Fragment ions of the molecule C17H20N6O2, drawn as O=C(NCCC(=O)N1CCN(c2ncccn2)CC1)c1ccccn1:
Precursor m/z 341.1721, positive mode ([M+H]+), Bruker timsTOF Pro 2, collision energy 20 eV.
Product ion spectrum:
341.173 27 C17H21N6O2+, 229.133 19, 219.124 7 C11H15N4O+, 177.067 100 C9H9N2O2+,
171.022 3, 165.114 55 C8H13N4+, 135.056 12 C7H7N2O+, 123.056 13 C6H7N2O+
